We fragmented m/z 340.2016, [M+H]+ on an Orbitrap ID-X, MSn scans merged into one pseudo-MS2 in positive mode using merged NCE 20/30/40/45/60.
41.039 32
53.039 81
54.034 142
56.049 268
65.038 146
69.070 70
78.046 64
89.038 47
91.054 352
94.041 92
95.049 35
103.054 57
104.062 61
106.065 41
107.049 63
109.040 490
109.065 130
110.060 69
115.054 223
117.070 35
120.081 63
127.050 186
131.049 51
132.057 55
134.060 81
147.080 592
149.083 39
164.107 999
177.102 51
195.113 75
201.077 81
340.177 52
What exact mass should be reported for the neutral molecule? 339.1947. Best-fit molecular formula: C20H25N3O2. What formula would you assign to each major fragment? 164.107 C10H14NO+; 147.080 C10H11O+; 109.040 C5H5N2O+. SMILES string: COc1ccc(C2(NC(=O)c3cc(C)n(C(C)C4CC4)n3)CC2)cc1.
